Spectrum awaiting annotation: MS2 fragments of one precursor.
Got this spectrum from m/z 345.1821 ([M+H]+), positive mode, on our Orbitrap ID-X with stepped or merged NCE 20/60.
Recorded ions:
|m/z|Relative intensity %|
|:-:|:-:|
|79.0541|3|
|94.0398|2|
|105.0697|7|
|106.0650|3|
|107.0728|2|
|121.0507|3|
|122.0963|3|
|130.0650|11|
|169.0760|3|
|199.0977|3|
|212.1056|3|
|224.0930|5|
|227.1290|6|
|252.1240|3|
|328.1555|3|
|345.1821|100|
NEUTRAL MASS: 344.1749
FORMULA: C20H20N6
RDBE: 14
GROUPS: aniline nitrogen, benzene ring, pyrazole, pyrimidine
SMILES: Cc1ccc(Nc2nc(Nc3ccccc3)nc3c2cnn3C)c(C)c1
